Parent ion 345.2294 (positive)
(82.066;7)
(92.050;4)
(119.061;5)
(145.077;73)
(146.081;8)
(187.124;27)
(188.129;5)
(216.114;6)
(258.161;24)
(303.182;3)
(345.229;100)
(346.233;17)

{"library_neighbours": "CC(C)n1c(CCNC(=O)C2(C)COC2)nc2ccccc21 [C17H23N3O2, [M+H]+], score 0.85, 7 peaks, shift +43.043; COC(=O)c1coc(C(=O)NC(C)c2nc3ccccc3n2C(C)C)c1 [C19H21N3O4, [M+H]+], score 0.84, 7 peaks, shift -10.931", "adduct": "[M+H]+", "formula": "C19H28N4O2", "precursor_ion": "C19H29N4O2+", "smiles": "CON1CCC(C(=O)NC(C)c2nc3ccccc3n2C(C)C)CC1", "instrument": "Bruker timsTOF Pro 2", "collision_energy": "stepped 20/40/60 eV", "ccs": "189.1"}
